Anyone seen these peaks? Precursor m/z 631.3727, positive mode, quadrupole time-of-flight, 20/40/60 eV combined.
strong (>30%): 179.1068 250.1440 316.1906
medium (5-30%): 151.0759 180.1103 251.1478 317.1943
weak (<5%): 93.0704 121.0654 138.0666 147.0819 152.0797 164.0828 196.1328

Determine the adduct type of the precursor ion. [2M+H]+
Exact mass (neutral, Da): 315.1834
What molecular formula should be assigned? C19H25NO3
Which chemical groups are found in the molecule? amide, methoxy, benzene ring
Q: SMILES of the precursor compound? COc1ccc(CC(C)NC(=O)C2CC3C=CC2C3)cc1OC
Which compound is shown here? N-[1-(3,4-dimethoxyphenyl)propan-2-yl]bicyclo[2.2.1]hept-5-ene-2-carboxamide
